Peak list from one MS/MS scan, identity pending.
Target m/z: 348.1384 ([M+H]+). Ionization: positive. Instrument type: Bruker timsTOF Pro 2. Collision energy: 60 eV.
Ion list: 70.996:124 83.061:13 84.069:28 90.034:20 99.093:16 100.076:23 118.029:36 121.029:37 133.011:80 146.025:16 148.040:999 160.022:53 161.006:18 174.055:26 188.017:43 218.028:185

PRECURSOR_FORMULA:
C17H22N3O3S+
Give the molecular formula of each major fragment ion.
218.028 C11H8NO2S+; 188.017 C10H6NOS+; 160.022 C9H6NS+; 121.029 C7H5O2+
Assign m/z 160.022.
C9H6NS+
Which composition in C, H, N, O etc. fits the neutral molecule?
C17H21N3O3S
Count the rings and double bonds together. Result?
9
Substructure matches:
alcohol, tertiary amine, benzene ring, piperazine, thiazole
Name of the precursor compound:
2-(4-{[2-(1,3-dioxaindan-5-yl)-1,3-thiazol-4-yl]methyl}piperazin-1-yl)ethan-1-ol
Structure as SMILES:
OCCN1CCN(Cc2csc(-c3ccc4c(c3)OCO4)n2)CC1
